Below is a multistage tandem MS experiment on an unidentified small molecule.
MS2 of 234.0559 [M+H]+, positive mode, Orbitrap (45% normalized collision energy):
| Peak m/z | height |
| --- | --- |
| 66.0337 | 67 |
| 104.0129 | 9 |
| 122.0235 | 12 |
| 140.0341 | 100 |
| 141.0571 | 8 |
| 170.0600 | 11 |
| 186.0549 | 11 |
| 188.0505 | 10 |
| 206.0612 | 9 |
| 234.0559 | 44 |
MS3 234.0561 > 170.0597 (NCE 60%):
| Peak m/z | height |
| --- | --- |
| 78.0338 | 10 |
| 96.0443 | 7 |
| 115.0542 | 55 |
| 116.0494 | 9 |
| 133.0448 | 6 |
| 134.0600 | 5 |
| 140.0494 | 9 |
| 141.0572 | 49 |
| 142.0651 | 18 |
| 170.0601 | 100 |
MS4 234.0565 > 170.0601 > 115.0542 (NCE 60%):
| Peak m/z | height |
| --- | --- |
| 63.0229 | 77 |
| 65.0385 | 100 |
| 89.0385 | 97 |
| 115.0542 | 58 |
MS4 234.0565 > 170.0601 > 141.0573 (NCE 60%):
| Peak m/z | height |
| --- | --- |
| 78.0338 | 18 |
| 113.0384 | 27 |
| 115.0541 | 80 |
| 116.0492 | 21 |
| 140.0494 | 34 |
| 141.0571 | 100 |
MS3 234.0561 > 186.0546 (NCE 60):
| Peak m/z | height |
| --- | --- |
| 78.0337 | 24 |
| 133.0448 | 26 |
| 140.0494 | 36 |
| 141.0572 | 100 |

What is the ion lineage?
C12H9FNO3+ -(CHFO2)-> C11H8NO+ -(C2HNO)-> C9H7+
C12H9FNO3+ -(CHFO2)-> C11H8NO+ -(CHO)-> C10H7N+
C12H9FNO3+ -(CHFO)-> C11H8NO2+
- Suggest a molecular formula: C12H8FNO3
- Best-matching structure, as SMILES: O=C(O)c1ccnc(Oc2ccccc2F)c1
- Compound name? 4-pyridinecarboxylic acid,2-(2-fluorophenoxy)-
